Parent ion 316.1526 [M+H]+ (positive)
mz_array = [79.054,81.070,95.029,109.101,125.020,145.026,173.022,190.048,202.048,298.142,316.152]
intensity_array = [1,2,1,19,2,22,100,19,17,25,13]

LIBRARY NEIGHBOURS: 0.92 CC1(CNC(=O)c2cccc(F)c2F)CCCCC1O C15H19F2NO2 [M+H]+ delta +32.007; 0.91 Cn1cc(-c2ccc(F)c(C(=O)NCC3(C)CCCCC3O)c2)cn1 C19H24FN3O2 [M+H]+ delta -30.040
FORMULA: C16H20F3NO2
SMILES: O=C(NCC1CCCC(CO)C1)c1cccc(C(F)F)c1F
INSTRUMENT: Bruker timsTOF Pro 2
COLLISION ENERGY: 20/40/60 eV combined
CCS: 172.1
